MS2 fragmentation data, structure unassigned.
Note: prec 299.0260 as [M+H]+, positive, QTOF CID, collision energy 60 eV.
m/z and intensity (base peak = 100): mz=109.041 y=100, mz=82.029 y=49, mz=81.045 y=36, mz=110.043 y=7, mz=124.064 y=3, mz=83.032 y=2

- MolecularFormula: C12H11ClN2O3S
- Write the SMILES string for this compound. c1(S(=O)(=O)Nc2ccc(OC)nc2)ccc(Cl)cc1
